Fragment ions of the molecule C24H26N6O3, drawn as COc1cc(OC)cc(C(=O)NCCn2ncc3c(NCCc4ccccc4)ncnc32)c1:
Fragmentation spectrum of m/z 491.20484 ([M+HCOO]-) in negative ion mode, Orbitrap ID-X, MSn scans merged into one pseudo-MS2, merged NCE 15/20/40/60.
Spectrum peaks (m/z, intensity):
strong (>30%):
134.04711 [C5H4N5-], 148.06276 [C6H6N5-], 238.10963 [C13H12N5-], 445.19914 [C24H25N6O3-]
medium (5-30%):
91.05522 [C7H7-], 107.03634, 146.04714 [C6H4N5-], 341.13649 [C16H17N6O3-]
